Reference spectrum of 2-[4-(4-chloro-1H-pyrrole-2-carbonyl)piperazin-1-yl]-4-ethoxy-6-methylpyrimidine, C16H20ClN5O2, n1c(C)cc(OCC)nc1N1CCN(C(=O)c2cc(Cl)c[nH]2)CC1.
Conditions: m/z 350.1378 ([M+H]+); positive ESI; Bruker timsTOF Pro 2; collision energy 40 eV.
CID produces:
223.1561 547
195.1246 157
180.1138 382
178.0980 57
154.0981 66
152.0824 999
127.9902 34
126.0666 55
70.0655 27
CCS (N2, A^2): 183.8
